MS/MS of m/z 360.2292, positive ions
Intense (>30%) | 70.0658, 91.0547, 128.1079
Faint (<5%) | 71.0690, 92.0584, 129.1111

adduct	[M+H]+
formula	C20H29N3O3
fragments	128.1079 C7H14NO+, 91.0547 C7H7+, 70.0658 C4H8N+
diagnostic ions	91.0547 = benzyl/tropylium; 70.0658 = pyrrolinium (proline/pyrrolidine immonium)
rdbe	8
smiles	CC(C)(C)C(=O)NCCNC(=O)C1CCCN1C(=O)Cc1ccccc1
instrument	Bruker timsTOF Pro 2
collision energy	60 eV
